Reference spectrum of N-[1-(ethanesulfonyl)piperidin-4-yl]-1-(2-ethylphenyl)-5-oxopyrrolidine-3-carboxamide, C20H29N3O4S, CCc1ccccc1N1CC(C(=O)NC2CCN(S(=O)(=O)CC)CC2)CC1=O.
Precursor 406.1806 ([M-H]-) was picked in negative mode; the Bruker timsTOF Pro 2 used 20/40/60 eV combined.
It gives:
63.9628[2] (O2S-)
93.0013[6] (C2H5O2S-)
98.0242[15] (C4H4NO2-)
98.0301[4]
108.0828[4] (C7H10N-)
110.0625[4] (C6H8NO-)
152.0703[4] (C8H10NO2-)
153.1021[5] (C8H13N2O-)
153.1059[3]
181.1025[2]
189.0679[2] (C10H9N2O2-)
189.0720[3]
245.0966[6] (C10H17N2O3S-)
273.0920[100]
274.0908[3]
Ion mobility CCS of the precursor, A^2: 200.2
